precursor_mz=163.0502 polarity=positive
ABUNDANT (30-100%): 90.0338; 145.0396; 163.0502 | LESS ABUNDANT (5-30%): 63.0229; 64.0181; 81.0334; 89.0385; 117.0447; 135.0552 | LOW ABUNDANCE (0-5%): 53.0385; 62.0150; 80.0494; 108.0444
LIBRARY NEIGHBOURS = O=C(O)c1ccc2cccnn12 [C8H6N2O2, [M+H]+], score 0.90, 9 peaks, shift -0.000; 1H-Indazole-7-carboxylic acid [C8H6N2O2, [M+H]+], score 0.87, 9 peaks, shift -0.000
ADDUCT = [M+H]+
NEUTRAL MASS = 162.0429
CANDIDATE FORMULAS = C8H6N2O2 (0.0 ppm)
FORMULA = C8H6N2O2
FRAGMENTS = 145.0396 C8H5N2O+; 135.0552 C7H7N2O+; 117.0447 C7H5N2+
GROUPS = carboxylic acid, benzene ring, pyrazole
NAME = Indazole-3-carboxylic acid
SMILES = c12ccccc1c(C(=O)O)n[nH]2
INSTRUMENT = Orbitrap ID-X, MSn scans merged into one pseudo-MS2
COLLISION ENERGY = stepped or merged NCE 20/40/45/60
